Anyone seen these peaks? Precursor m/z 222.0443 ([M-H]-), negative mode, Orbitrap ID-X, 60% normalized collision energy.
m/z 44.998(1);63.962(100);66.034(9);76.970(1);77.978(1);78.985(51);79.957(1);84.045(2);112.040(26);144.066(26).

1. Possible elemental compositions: C7H13NO5S (+0.6 ppm), C6H11FN3O3P (-2.8 ppm), C8H6FN5O2 (+4.6 ppm); 7 CHNOPSFCl formulas within 5 ppm
2. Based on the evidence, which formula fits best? C7H13NO5S
3. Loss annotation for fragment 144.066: CH2O2S
4. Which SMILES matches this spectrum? COC1CC(C(=O)O)N(S(C)(=O)=O)C1
5. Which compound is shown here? rac-(2r,4s)-1-methanesulfonyl-4-methoxypyrrolidine-2-carboxylic acid
